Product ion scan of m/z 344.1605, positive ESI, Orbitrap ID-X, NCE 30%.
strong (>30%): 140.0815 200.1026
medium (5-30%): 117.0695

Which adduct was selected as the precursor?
[M+H]+
What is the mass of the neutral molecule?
343.1532
Formula:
C18H21N3O4
Annotate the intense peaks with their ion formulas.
200.1026 C8H14N3O3+; 140.0815 C6H10N3O+; 117.0695 C9H9+
Predicted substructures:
ester, amide, methoxy, benzene ring, pyrazole
In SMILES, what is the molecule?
COC(=O)C(Cc1c[nH]n(C)c1=O)NC(=O)C1Cc2ccccc2C1
